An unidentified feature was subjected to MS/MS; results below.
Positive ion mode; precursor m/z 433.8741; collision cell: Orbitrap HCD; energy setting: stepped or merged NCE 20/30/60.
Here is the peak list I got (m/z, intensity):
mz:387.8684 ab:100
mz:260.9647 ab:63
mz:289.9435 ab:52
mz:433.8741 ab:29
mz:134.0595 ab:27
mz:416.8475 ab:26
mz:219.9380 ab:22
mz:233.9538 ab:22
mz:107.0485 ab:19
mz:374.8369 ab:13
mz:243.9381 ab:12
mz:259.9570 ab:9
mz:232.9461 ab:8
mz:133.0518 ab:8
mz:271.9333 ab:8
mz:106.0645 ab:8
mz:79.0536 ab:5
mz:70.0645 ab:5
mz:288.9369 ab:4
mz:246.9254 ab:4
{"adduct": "[M+H]+", "formula": "C9H9I2NO3", "groups": "carboxylic acid; phenol; primary amine; benzene ring", "smiles": "NC(Cc1cc(I)c(O)c(I)c1)C(=O)O", "name": "3,5-Diiodo-L-tyrosine", "reported_from": "Homo sapiens"}
